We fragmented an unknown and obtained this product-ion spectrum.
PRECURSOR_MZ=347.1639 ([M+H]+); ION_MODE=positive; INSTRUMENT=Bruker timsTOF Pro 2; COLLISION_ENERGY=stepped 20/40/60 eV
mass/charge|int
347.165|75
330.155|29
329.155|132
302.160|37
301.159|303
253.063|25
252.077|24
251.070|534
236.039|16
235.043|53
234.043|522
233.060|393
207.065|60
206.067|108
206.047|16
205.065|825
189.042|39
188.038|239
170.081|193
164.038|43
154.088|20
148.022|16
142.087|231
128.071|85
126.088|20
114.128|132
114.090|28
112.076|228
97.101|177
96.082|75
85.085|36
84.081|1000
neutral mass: 346.1562
precursor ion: C15H27N2O5S+
fragments: 301.159 C14H25N2O3S+; 251.070 C8H15N2O5S+; 234.043 C8H12NO5S+; 233.060 C8H13N2O4S+; 84.081 C5H10N+
neutral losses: CH2O2 (formic acid (or H2O + CO)) to 301.159
formula: C15H26N2O5S
smiles: CC1CCC(NS(=O)(=O)CC(=O)N2CCCCC2C(=O)O)CC1
